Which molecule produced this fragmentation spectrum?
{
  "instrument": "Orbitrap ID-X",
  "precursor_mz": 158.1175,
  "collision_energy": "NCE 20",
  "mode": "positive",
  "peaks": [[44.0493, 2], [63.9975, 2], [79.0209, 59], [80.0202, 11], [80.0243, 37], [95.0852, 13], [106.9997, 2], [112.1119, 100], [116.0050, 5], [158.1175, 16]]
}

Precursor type [M+H]+; M(neutral) = 158.1175 - 1.0073 = 157.1102 Da.
Just C8H15NO2 matches inside 5 ppm; mass error -0.4 ppm, RDBE 2.
Reading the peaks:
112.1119 C7H14N+, loss of formic acid (or H2O + CO) (CH2O2)
95.0852 C7H11+, loss of CH5NO2
Proposed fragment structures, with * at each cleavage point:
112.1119 *C1(N)CCCCC1C
95.0852 *C1(*)CCCCC1C
Can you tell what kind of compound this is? Organic acids and derivatives > Carboxylic acids and derivatives
Final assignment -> 1-Amino-2-methylcyclohexanecarboxylic acid, C8H15NO2, O=C(O)C1(N)CCCCC1C
